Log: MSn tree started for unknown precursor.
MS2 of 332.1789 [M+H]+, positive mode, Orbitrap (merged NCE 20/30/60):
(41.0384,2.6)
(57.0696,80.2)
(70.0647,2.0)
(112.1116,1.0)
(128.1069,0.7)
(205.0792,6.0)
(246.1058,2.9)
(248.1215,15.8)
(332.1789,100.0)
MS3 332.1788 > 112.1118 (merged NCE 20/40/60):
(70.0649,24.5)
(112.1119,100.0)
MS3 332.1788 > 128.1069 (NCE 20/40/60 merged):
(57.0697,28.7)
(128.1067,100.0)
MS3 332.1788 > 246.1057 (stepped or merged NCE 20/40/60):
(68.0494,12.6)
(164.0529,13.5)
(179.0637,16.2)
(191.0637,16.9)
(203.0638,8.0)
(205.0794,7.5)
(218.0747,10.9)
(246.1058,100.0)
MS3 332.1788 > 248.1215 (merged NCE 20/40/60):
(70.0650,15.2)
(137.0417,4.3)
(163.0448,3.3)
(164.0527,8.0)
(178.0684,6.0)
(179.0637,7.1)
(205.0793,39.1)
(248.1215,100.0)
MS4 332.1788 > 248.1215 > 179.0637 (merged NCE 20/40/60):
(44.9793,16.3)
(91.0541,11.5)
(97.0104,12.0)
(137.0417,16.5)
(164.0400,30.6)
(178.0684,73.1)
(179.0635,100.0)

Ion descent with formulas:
C18H26N3OS+ -(C11H12N2OS)-> C7H14N+
C18H26N3OS+ -(C11H12N2S)-> C7H14NO+
C18H26N3OS+ -(C5H10O)-> C13H16N3S+
C18H26N3OS+ -(C5H8O)-> C13H18N3S+ -(C4H7N)-> C9H11N2S+
1. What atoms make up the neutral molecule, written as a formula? C18H25N3OS
2. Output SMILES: Cc1ccc(C)c2sc(N3CCN(C(=O)C(C)(C)C)CC3)nc12
3. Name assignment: 1-[4-(4,7-dimethyl-1,3-benzothiazol-2-yl)piperazin-1-yl]-2,2-dimethylpropan-1-one
